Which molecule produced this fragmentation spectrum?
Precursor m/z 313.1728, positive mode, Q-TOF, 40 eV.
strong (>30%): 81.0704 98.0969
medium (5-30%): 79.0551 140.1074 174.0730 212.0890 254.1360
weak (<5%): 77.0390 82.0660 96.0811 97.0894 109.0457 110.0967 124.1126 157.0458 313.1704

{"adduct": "[M+H]+", "formula": "C16H22F2N2O2", "smiles": "CC(=O)NC1CCC(NCCOc2ccc(F)cc2F)CC1"}
